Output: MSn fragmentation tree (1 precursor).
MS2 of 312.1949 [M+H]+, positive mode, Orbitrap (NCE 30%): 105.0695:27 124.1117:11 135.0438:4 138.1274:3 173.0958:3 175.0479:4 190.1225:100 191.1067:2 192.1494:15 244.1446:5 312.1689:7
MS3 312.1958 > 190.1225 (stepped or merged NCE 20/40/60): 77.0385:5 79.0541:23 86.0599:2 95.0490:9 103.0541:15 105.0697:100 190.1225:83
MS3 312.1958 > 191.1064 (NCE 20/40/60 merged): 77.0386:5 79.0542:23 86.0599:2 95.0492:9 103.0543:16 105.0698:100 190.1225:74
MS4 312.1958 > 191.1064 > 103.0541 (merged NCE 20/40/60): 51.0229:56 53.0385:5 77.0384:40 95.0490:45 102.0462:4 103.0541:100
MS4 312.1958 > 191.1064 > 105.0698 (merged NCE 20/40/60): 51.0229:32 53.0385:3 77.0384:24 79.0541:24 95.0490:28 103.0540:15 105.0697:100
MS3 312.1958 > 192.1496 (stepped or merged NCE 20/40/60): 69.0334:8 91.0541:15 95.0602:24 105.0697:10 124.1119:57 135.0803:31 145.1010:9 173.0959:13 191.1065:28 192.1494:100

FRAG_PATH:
C20H26NO2+ -(C8H10O)-> C12H16NO+
C20H26NO2+ -(C8H11N)-> C12H15O2+ -(C4H8O2)-> C8H7+
C20H26NO2+ -(C8H11N)-> C12H15O2+ -(C4H6O2)-> C8H9+
Q: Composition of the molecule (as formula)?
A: C20H25NO2
Q: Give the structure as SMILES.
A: c1cc(OCCCC(=O)NCCc2ccccc2)c(C)cc1C
Q: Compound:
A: 4-(2,4-dimethylphenoxy)-N-(2-phenylethyl)butanamide
